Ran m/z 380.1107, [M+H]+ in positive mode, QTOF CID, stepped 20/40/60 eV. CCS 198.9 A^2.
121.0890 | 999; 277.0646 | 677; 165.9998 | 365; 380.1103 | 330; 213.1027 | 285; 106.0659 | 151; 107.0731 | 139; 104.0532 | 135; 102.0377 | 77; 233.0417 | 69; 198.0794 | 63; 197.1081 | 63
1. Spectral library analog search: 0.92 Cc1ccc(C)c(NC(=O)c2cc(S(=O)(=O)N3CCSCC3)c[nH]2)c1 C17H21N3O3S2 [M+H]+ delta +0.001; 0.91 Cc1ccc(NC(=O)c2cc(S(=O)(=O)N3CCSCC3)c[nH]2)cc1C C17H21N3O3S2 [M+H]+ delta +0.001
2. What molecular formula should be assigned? C17H21N3O3S2
3. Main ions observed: 277.0646 C13H13N2O3S+; 165.9998 C4H8NO2S2+; 121.0890 C8H11N+
4. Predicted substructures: amide, sulfonamide, thioether, benzene ring
5. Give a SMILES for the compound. Cc1cccc(NC(=O)c2cc(S(=O)(=O)N3CCSCC3)c[nH]2)c1C
